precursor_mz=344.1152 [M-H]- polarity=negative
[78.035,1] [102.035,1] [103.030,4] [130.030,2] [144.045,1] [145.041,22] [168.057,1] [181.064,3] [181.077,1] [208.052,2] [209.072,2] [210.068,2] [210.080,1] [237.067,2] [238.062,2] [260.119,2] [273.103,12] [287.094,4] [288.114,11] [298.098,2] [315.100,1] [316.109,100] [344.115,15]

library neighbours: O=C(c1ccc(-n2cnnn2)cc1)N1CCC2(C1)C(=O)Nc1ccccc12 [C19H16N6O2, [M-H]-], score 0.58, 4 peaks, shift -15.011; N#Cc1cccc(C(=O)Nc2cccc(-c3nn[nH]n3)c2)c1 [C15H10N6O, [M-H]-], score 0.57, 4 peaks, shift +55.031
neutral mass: 345.1226
candidate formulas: C19H15N5O2 (-0.3 ppm), C16H21F2NO3S (+4.2 ppm), C11H16FN7O5 (+8.1 ppm); 61 CHNOPSFCl formulas within 10 ppm
formula: C19H15N5O2
fragments: 145.041 C8H5N2O-
groups: amide, benzene ring, pyridine, pyrazole
smiles: c1ccncc1-c1cc(C(=O)N(C)c2cc(-c3ccccc3)[nH]n2)no1
instrument: Bruker timsTOF Pro 2
collision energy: stepped 20/40/60 eV
ccs: 180.0
